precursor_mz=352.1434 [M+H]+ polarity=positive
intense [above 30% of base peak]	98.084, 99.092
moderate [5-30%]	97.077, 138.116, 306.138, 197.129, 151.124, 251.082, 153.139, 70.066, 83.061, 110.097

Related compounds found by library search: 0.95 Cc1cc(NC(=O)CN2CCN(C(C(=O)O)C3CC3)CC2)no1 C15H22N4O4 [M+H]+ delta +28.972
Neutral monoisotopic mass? 351.1350
What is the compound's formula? C17H22ClN3O3
Annotate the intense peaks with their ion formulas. 99.092 C5H11N2+, 98.084 C5H10N2+, 97.077 C5H9N2+
Candidate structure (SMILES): O=C(CN1CCN(C(C(=O)O)C2CC2)CC1)Nc1ccccc1Cl
Instrument: Bruker timsTOF Pro 2
Which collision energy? 40 eV
Collision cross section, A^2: 184.2
